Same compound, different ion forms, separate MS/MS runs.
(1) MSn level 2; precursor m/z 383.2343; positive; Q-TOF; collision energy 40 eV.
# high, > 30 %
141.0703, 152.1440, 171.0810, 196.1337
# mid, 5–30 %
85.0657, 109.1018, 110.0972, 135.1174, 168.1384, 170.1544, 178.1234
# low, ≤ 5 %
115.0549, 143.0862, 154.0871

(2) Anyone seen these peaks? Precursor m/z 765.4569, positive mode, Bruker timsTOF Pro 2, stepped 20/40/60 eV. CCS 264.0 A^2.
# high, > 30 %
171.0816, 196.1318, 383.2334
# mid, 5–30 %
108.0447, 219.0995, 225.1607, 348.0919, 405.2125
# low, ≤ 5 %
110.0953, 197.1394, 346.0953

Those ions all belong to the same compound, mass 382.2270 from 383.2343 as [M+H]+, 382.2248 from 765.4569 as [2M+H]+.
FORMULA	C23H30N2O3
FRAGMENTS	from the [2M+H]+ precursor, 383.2334 C23H31N2O3+; 225.1607 C12H21N2O2+; 196.1318 C11H18NO2+; 171.0816 C12H11O+; 108.0447 C6H6NO+
SMILES	COc1ccc2ccccc2c1CNC(=O)N1CCC(C2CCCCO2)CC1
